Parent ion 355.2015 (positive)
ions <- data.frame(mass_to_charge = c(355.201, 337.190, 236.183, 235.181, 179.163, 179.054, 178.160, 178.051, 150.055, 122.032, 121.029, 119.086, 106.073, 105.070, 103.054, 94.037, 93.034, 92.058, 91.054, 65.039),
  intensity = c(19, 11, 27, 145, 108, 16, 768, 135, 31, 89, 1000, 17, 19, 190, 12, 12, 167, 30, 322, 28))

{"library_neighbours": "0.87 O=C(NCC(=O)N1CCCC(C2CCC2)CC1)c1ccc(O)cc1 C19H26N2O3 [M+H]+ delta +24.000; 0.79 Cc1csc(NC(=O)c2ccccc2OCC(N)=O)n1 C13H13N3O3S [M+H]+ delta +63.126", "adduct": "[M+H]+", "candidate_formulas": "C21H26N2O3 (-0.3 ppm), C11H24F6N6 (-6.9 ppm), C17H32ClFO4 (-8.7 ppm); 45 CHNOPSFCl formulas within 10 ppm", "formula": "C21H26N2O3", "smiles": "CC(C)C(CNC(=O)CNC(=O)c1ccc(O)cc1)Cc1ccccc1", "instrument": "Bruker timsTOF Pro 2", "collision_energy": "20/40/60 eV combined", "ccs": "190.2"}
